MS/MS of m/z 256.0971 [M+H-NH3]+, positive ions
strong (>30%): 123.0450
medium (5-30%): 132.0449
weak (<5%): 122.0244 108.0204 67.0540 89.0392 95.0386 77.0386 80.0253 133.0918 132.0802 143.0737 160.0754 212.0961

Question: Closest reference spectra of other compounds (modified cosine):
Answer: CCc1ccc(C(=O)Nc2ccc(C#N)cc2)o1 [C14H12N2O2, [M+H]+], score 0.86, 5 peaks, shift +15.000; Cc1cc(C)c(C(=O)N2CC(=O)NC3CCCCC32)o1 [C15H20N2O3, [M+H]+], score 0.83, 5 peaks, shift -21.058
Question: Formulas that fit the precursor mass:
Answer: C15H16N2O3 (+1.0 ppm), C10H19F3N2OS (-2.4 ppm), C12H17FN2O4 (-3.2 ppm); 28 CHNOPSFCl formulas within 10 ppm
Question: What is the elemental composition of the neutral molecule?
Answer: C15H16N2O3
Question: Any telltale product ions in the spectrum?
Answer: 77.0386 = phenyl
Question: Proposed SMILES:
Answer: CCc1ccc(C(=O)Nc2ccc(CC(N)=O)cc2)o1
Question: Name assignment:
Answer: N-[4-(carbamoylmethyl)phenyl]-5-ethylfuran-2-carboxamide
Question: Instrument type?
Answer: Bruker timsTOF Pro 2
Question: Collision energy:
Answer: 40 eV
Question: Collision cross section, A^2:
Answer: 160.2
